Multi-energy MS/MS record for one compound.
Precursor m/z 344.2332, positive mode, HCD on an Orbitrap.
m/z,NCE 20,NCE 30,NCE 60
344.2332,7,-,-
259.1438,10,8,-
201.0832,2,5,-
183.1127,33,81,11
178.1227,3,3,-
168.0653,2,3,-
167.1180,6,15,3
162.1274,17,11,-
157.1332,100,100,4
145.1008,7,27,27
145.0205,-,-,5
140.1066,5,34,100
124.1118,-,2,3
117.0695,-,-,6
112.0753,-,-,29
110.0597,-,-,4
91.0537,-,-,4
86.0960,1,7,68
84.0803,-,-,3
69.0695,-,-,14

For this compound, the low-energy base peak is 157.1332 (C8H17N2O+) and the high-energy base peak is 140.1066 (C8H14NO+).
1. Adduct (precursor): [M+H]+
2. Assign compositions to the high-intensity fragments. 183.1127 C9H15N2O2+; 167.1180 C9H15N2O+; 162.1274 C11H16N+; 157.1332 C8H17N2O+; 145.1008 C11H13+; 140.1066 C8H14NO+; 112.0753 C6H10NO+; 86.0960 C5H12N+
3. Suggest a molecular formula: C20H29N3O2
4. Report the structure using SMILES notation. O=C(NCCC(=O)N1CCCCC1)NCC1CCCc2ccccc21
